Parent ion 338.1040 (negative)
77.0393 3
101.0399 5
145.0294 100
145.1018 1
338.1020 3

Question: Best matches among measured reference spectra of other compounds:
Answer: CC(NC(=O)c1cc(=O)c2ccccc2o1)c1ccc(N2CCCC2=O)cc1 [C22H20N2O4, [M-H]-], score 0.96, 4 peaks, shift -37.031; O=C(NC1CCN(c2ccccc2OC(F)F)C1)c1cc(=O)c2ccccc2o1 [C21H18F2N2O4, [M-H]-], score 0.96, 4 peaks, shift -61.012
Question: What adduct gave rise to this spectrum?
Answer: [M-H]-
Question: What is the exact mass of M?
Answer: 339.1107
Question: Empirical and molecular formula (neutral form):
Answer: C19H17NO5
Question: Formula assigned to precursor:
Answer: C19H16NO5-
Question: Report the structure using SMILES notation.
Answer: COc1ccc(CNC(=O)c2cc(=O)c3ccccc3o2)cc1OC
Question: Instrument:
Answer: Bruker timsTOF Pro 2
Question: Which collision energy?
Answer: stepped 20/40/60 eV
Question: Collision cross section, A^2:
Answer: 187.3
